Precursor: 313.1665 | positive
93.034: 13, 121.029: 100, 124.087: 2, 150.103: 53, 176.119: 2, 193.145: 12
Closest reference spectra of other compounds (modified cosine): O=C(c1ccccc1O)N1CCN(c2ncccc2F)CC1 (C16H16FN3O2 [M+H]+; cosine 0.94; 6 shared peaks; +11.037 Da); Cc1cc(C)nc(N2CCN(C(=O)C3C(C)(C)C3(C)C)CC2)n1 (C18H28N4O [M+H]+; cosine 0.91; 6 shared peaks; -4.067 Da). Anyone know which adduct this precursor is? [M+H]+. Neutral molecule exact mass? 312.1586. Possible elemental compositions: C17H20N4O2 (+1.9 ppm), C9H24N6O4S (+4.0 ppm), C9H25ClN8S (-6.1 ppm); 32 CHNOPSFCl formulas within 10 ppm. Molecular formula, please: C17H20N4O2. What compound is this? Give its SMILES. Cc1cnc(N2CCN(C(=O)c3ccc(O)cc3)CC2)nc1C. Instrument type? Bruker timsTOF Pro 2. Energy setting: 40 eV. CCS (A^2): 172.4.
